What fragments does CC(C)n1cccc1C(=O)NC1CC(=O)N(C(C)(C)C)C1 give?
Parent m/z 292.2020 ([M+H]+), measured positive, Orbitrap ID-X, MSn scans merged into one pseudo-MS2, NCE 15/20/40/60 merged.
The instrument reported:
tall at m/z 84.0442 / 94.0286 / 136.0756 / 153.1021 / 236.1394.
medium at m/z 41.0386 / 56.0494 / 57.0697 / 66.0338 / 68.0493 / 110.0963 / 111.0551 / 140.1069 / 292.2020.
short at m/z 43.0542.
